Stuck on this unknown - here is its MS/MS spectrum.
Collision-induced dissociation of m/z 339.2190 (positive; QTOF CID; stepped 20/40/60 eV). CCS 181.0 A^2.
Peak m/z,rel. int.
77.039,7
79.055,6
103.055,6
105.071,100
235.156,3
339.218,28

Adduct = [M+H]+
Formula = C20H26N4O
Smiles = n1cncc(C(=O)N2CCCN(Cc3ccc(C)cc3)CC2)c1CC
